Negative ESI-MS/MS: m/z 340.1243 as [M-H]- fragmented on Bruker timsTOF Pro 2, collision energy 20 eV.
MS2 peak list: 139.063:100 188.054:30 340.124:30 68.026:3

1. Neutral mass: 341.1310
2. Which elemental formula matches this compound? C17H19N5OS
3. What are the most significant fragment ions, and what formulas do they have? 188.054 C11H10NS-, 139.063 C5H7N4O-
4. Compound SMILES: Cc1sc(CCNC(=O)C(C)n2cncn2)nc1-c1ccccc1
